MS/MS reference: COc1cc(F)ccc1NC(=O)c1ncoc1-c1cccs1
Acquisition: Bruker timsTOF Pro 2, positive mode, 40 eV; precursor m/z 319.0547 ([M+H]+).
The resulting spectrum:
122.006: 100 C6H4NS+; 177.996: 41 C8H4NO2S+; 150.001: 41; 110.990: 11; 94.995: 9; 122.990: 5; 124.002: 4; 179.992: 3
CCS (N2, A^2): 166.0
